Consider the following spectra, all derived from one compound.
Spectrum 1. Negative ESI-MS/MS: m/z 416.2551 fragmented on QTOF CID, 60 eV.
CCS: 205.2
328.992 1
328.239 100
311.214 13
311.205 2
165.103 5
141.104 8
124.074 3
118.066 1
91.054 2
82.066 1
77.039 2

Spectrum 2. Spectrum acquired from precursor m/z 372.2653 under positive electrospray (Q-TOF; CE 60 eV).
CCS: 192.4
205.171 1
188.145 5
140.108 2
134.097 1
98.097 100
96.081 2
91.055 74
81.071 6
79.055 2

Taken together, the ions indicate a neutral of 371.2569 from 416.2551 as [M+HCOO]-; 371.2580 from 372.2653 as [M+H]+.
FORMULA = C22H33N3O2
FRAGMENTS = from the [M+H]+ precursor, 188.145 C13H18N+; 98.097 C6H12N+; 91.055 C7H7+; 81.071 C6H9+
SMILES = CC(=O)NC1(C(=O)NCC2CCCN(Cc3ccccc3)C2)CCCCC1
